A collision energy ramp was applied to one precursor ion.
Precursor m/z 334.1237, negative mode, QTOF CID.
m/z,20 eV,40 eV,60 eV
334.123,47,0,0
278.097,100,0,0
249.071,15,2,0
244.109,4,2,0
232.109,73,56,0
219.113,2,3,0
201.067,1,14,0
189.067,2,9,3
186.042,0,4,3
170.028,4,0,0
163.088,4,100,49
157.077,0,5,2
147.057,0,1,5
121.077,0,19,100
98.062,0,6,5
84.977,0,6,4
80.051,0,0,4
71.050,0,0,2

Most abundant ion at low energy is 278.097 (C13H16N3O2S-); at high energy it is 121.077 (C7H9N2-).
adduct: [M-H]-
fragments: 278.097 C13H16N3O2S-, 249.071 C12H13N2O2S-, 232.109 C12H14N3O2-, 201.067 C11H9N2O2-, 163.088 C9H11N2O-, 121.077 C7H9N2-
formula: C16H21N3O3S
smiles: CCC(=O)N1CSCC1C(=O)Nc1cc(NC(C)=O)ccc1C
name: N-(5-acetamido-2-methylphenyl)-3-propanoyl-1,3-thiazolidine-4-carboxamide
